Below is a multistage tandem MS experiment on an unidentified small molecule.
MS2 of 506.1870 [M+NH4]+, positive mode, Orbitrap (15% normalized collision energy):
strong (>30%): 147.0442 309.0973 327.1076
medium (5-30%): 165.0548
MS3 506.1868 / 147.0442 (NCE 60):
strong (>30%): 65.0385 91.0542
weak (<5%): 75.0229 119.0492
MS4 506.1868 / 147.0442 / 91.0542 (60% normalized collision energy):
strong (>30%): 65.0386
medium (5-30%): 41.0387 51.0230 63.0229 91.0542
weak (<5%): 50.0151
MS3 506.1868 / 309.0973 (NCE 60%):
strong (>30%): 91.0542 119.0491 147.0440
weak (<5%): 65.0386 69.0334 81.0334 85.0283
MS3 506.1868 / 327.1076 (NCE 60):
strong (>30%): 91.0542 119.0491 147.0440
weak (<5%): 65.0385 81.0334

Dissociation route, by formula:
C21H32NO13+, minus C12H25NO11 gives C9H7O2+, minus C2O2 gives C7H7+
C21H32NO13+, minus C6H15NO6 gives C15H17O7+
C21H32NO13+, minus C6H13NO5 gives C15H19O8+
Formula	C21H28O13
Smiles	O=C(C=Cc1ccc(O)cc1)OCC1OC(OC2(CO)OC(CO)C(O)C2O)C(O)C(O)C1O
